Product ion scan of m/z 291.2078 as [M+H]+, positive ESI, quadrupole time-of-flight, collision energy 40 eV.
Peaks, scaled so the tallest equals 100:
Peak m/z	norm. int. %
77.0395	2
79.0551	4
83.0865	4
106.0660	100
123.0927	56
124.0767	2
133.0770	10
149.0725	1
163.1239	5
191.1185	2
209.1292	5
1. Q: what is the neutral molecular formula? C17H26N2O2
2. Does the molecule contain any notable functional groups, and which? amide; pyridine
3. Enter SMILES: CCC(OC1CCCCC1)C(=O)NCc1ncccc1C
